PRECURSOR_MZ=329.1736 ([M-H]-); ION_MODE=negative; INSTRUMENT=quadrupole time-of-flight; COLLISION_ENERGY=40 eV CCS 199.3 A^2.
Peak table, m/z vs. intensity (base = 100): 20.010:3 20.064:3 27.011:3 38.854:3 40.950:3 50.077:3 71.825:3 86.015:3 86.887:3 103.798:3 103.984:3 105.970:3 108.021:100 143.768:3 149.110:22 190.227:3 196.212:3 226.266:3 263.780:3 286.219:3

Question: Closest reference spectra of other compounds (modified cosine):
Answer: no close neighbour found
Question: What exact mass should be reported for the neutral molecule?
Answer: 330.1804
Question: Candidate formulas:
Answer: C16H22N6O2 (+1.4 ppm), C11H25F3N6S (-1.4 ppm), C10H28Cl2N8 (-1.6 ppm), C16H30N2OS2 (+2.8 ppm), C16H27FN2O2S (+9.5 ppm); 36 CHNOPSFCl formulas within 10 ppm
Question: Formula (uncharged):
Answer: C16H22N6O2
Question: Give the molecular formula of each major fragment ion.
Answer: 149.110 C9H13N2-, 108.021 C4H2N3O-, 27.011 CHN-
Question: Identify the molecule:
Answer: N-[1-(2-carbamoylethyl)-1H-pyrazol-3-yl]-3-cyclohexyl-1H-pyrazole-5-carboxamide
Question: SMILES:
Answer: NC(=O)CCn1ccc(NC(=O)c2cc(C3CCCCC3)n[nH]2)n1
